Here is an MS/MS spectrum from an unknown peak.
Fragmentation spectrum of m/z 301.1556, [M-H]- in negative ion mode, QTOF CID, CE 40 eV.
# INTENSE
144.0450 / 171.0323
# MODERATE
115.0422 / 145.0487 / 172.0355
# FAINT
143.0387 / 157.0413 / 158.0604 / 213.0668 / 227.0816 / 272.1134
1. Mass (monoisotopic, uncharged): 302.1630
2. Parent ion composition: C17H21N2O3-
3. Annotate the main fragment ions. 171.0323 C10H5NO2-, 144.0450 C9H6NO-
4. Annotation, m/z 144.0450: C9H6NO-
5. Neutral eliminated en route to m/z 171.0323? C7H16NO
6. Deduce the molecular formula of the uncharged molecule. C17H22N2O3
7. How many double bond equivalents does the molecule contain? 8
8. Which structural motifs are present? amide, benzene ring, indole, morpholine
9. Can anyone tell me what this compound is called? 2-(4-ethoxy-1H-indol-3-yl)-1-[(2S)-2-methylmorpholin-4-yl]ethan-1-one
10. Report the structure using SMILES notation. c1ccc(OCC)c2c(CC(=O)N3CCOC(C)C3)c[nH]c12
